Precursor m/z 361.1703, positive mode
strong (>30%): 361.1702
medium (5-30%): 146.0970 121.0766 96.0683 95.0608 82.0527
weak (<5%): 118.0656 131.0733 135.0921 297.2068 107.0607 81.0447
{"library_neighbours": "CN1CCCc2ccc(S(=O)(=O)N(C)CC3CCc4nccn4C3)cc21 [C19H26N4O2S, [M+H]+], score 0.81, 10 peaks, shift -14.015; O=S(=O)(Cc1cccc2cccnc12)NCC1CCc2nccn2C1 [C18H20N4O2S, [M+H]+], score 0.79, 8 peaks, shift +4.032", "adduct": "[M+H]+", "neutral_mass": "360.1620", "formula": "C18H24N4O2S", "precursor_ion": "C18H25N4O2S+", "groups": "aniline nitrogen; sulfonamide; benzene ring; imidazole", "smiles": "CN1CCCc2ccc(S(=O)(=O)NCC3CCc4nccn4C3)cc21", "instrument": "Bruker timsTOF Pro 2", "collision_energy": "20/40/60 eV combined", "ccs": "188.5"}
